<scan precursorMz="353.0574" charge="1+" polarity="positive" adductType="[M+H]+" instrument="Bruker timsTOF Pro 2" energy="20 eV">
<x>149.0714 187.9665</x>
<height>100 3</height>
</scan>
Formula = C15H14Cl2N4O2
Rdbe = 10
Groups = amide, benzene ring, pyrazole, aryl chloride
Smiles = Cn1nc(C(=O)Nc2cc(C(N)=O)c(Cl)cc2Cl)cc1C1CC1
